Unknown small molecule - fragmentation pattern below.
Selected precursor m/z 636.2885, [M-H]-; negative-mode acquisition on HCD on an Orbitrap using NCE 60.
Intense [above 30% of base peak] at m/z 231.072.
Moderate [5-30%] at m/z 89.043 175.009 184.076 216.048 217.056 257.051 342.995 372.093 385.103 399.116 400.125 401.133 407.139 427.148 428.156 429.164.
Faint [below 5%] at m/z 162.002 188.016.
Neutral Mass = 637.2974
Precursor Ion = C38H42N3O4S-
Fragments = 429.164 C26H25N2O2S-; 428.156 C26H24N2O2S-; 427.148 C26H23N2O2S-; 89.043 C4H9S-
Formula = C38H43N3O4S
Rdbe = 19
Class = Pyridines and derivatives / Phenylpyridines
Groups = carboxylic acid, thioether, benzene ring, pyridine, indole
Smiles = CCOc1ccc(-c2ccc(Cn3c(CC(C)(C)C(=O)O)c(SC(C)(C)C)c4cc(OCc5ccc(C)cn5)ccc43)cc2)cn1
Name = Fiboflapon
